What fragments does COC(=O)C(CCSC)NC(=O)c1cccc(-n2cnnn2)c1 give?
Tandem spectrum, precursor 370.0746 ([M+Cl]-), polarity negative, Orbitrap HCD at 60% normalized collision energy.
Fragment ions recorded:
strong (>30%): 142.0395 117.0449 116.0369 46.9956 [CH3S-]
